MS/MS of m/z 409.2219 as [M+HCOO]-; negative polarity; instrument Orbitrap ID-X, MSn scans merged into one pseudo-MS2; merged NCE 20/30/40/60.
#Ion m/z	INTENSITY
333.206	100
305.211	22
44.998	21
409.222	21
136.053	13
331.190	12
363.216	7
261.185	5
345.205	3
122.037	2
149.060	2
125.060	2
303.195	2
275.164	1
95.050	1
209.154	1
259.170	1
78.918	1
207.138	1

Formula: C21H32O5
Fragments: 363.216 C21H31O5-, 333.206 C20H29O4-, 331.190 C20H27O4-, 305.211 C19H29O3-, 136.053 C8H8O2-
Class: Hydroxysteroids
Name: Tetrahydrocortisone
Smiles: C1(O)(C(=O)CO)CCC2C3CCC4CC(O)CCC4(C)C3C(=O)CC21C
